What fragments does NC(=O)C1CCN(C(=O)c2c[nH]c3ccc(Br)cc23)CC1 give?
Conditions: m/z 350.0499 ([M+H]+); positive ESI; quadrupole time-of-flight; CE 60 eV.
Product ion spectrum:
tall: 112.0760 [C6H10NO+]; 115.0420 [C8H5N+]; 143.0372 [C9H5NO+]; 193.9594 [C8H5BrN+]; 221.9551 [C9H5BrNO+] | medium: 84.0825 [C5H10N+]; 94.0651 [C6H8N+]; 166.9494 | short: 93.0577 [C6H7N+]; 195.9629
CCS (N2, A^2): 174.2
